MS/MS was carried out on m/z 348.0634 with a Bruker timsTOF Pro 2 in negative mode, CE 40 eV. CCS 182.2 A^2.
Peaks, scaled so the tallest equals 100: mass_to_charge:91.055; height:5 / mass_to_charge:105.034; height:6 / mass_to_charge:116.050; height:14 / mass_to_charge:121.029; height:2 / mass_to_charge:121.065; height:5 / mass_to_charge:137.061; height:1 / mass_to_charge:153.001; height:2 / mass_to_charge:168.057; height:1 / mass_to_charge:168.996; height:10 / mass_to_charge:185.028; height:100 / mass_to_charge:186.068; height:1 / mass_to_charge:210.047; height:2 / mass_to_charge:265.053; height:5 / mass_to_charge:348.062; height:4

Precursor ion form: [M-H]-
For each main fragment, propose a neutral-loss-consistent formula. 185.028 C8H9O3S-, 168.996 C7H5O3S-, 121.065 C8H9O-, 105.034 C7H5O-, 91.055 C7H7-
State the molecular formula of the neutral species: C13H14F3N3O3S
Note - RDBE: 7
Top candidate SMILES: COCc1ccccc1S(=O)(=O)Nc1cnn(CC(F)(F)F)c1
